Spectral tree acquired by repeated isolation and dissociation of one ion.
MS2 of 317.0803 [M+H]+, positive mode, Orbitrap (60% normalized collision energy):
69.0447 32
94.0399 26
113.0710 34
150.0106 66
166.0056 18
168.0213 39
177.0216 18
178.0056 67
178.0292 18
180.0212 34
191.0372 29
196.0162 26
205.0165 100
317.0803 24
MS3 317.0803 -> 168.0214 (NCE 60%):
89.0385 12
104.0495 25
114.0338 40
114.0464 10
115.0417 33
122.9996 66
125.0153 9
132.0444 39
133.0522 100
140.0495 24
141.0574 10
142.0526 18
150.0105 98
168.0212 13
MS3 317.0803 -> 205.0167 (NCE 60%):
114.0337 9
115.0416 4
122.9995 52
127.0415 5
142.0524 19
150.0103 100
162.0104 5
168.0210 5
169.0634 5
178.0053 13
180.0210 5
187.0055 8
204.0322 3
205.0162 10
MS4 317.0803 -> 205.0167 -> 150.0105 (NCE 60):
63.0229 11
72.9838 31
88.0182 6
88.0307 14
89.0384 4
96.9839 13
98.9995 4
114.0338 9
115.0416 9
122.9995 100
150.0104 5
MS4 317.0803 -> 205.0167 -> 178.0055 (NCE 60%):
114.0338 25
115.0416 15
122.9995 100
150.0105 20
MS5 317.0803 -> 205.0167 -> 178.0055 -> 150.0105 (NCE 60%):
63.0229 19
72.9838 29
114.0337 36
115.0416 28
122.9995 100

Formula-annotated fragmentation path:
C15H14ClN4O2+ -(C5H8N2O)-> C10H6ClN2O+ -(C2HNO)-> C8H5ClN+
C15H14ClN4O2+ -(C5H8N2O)-> C10H6ClN2O+ -(CHN)-> C9H5ClNO+ -(CO)-> C8H5ClN+
1. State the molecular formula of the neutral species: C15H13ClN4O2
2. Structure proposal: Clc1ccc2c(c1)C=Nc1c(ncnc1N1CCOCC1)O2
